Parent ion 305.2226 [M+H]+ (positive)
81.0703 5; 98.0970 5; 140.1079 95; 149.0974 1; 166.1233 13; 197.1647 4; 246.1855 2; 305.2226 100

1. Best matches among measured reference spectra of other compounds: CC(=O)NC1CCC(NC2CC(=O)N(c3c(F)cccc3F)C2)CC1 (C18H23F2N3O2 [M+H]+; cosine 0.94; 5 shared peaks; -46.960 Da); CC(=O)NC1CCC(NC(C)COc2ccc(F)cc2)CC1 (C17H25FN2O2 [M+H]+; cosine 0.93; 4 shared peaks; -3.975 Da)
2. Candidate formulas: C18H28N2O2 (+0.8 ppm), C13H29ClN6 (+3.6 ppm), C17H33ClO2 (-5.2 ppm); 9 CHNOPSFCl formulas within 10 ppm
3. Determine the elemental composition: C18H28N2O2
4. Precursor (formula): C18H29N2O2+
5. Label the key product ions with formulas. 166.1233 C10H16NO+, 140.1079 C8H14NO+, 81.0703 C6H9+
6. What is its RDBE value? 6
7. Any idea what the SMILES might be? CC(=O)NC1CCC(NC(C)COc2ccccc2C)CC1
8. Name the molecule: N-(4-{[1-(2-methylphenoxy)propan-2-yl]amino}cyclohexyl)acetamide
9. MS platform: Bruker timsTOF Pro 2
10. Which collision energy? 20 eV
11. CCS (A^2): 183.9
